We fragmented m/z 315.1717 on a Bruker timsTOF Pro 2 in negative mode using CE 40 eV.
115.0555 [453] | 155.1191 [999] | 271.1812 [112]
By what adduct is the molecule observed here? [M-H]-. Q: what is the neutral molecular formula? C18H24N2O3. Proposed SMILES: CC1(C)CCN(CC(=O)NC2CC(C(=O)O)c3ccccc32)C1. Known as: 3-[2-(3,3-dimethylpyrrolidin-1-yl)acetamido]-2,3-dihydro-1H-indene-1-carboxylic acid.
